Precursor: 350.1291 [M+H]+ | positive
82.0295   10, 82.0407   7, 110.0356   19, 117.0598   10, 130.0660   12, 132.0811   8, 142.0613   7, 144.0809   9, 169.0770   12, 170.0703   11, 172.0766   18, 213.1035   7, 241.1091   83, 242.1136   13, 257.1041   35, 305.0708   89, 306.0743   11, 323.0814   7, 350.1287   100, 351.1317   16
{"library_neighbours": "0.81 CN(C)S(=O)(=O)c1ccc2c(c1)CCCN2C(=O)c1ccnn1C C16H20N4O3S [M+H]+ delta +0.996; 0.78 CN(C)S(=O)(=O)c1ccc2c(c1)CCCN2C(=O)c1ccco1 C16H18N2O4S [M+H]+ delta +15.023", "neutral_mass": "349.1209", "formula": "C15H19N5O3S", "fragments": "305.0708 C13H13N4O3S+, 241.1091 C13H13N4O+, 144.0809 C10H10N+, 132.0811 C9H10N+, 130.0660 C9H8N+, 110.0356 C4H4N3O+, 82.0407 C3H4N3+, 82.0295 C4H4NO+", "rdbe": "9", "smiles": "CN(C)S(=O)(=O)c1ccc2c(c1)CCCN2C(=O)c1cnnn1C", "instrument": "Bruker timsTOF Pro 2", "collision_energy": "20/40/60 eV combined", "ccs": "185.1"}
